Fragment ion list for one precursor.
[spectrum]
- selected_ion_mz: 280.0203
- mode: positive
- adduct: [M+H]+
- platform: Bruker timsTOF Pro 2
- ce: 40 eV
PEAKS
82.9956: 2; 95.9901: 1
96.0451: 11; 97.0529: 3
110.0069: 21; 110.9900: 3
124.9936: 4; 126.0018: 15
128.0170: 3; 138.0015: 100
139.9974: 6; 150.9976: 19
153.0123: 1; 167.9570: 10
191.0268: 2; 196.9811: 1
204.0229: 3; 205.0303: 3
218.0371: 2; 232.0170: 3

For [M+H]+ the neutral molecule weighs 280.0203 - 1.0073 = 279.0130.
Even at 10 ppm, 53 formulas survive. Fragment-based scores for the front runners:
C8H7F2N3O4S +1.8 ppm, 100%
C11H9N3O2S2 -2.1 ppm, 100%
C8H10FN3O3S2 -6.2 ppm, 100%
C9H14NO3PS2 -8.1 ppm, 100%
Tie-break: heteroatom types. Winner C11H9N3O2S2 (-2.1 ppm, RDBE 9); runner-up C8H7F2N3O4S needs more element kinds.
So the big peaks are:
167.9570 C6H2NOS2+, loss of C5H8N2O
150.9976 C6H3N2OS+, loss of C5H7NOS
126.0018 C5H4NOS+, loss of C6H6N2OS
110.0069 C5H4NS+, loss of C6H6N2O2S
96.0451 C5H6NO+, loss of C6H4N2OS2
Likely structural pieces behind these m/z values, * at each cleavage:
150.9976 *c1nc2sccc2c(=O)[nH]1
126.0018 *SCc1cc(C)on1
96.0451 *Cc1cc(C)on1
Output: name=2-{[(5-methyl-1,2-oxazol-3-yl)methyl]sulfanyl}-3H,4H-thieno[2,3-d]pyrimidin-4-one; formula=C11H9N3O2S2; smiles=Cc1cc(CSc2nc3sccc3c(=O)[nH]2)no1
Remember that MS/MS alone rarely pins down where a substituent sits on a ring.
